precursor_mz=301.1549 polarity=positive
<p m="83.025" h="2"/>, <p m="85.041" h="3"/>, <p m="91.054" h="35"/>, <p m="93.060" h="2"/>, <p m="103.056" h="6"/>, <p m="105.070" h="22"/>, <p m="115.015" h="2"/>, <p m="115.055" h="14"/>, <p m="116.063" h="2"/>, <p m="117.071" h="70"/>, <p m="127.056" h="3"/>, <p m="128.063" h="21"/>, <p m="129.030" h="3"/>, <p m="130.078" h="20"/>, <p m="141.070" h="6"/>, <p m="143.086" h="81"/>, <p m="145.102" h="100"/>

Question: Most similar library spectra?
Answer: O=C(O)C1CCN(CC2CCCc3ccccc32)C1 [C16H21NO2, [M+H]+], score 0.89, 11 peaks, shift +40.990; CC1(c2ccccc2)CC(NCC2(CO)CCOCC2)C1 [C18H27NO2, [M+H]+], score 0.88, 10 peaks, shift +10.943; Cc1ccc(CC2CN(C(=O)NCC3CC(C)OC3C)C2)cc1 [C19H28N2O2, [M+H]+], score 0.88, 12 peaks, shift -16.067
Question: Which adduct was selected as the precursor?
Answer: [M+H]+
Question: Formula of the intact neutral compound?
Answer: C17H20N2O3
Question: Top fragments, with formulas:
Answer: 145.102 C11H13+, 143.086 C11H11+, 117.071 C9H9+
Question: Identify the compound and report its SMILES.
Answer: CC(C)N1C(=O)C(=O)N(CC2CCc3ccccc3C2)C1=O
Question: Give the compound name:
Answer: 1-(propan-2-yl)-3-[(1,2,3,4-tetrahydronaphthalen-2-yl)methyl]imidazolidine-2,4,5-trione
Question: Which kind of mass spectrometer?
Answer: Bruker timsTOF Pro 2
Question: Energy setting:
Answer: 40 eV
Question: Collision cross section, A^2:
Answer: 162.6
